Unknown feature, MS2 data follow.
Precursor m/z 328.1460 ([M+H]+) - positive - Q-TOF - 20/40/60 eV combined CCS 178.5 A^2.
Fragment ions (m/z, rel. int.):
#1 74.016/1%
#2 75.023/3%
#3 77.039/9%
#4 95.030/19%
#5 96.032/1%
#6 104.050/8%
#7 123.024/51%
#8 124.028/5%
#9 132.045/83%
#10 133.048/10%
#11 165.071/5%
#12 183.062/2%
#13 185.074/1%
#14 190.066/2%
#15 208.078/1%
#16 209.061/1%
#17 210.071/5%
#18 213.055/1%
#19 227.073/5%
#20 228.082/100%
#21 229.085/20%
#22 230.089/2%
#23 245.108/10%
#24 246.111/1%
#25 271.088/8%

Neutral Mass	327.1383
Precursor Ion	C18H19FN3O2+
Fragments	245.108 C14H14FN2O+; 228.082 C14H11FNO+; 132.045 C8H6NO+; 123.024 C7H4FO+; 95.030 C6H4F+
Diagnostic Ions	77.039 = phenyl
Formula	C18H18FN3O2
Rdbe	11
Groups	amide; urea; benzene ring; aryl fluoride
Smiles	c1cc(F)ccc1C(=O)Nc1cccc(CNC(=O)NC2CC2)c1
